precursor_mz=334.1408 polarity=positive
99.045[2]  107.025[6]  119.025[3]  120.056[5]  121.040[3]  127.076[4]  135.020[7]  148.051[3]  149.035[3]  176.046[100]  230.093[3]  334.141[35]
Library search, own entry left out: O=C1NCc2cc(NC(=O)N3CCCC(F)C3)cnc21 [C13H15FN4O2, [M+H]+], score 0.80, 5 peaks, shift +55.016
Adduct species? [M+H]+
Mass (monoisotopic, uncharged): 333.1325
Molecular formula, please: C16H19N3O5
Assign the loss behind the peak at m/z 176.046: C8H14O3
Report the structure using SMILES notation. CCOC(=O)C1(C(=O)Nc2cnc3onc(C)c3c2)CCOCC1
Proper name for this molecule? ethyl 4-({3-methyl-[1,2]oxazolo[5,4-b]pyridin-5-yl}carbamoyl)oxane-4-carboxylate
Instrument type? Bruker timsTOF Pro 2
CE: 20/40/60 eV combined
CCS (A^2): 183.7
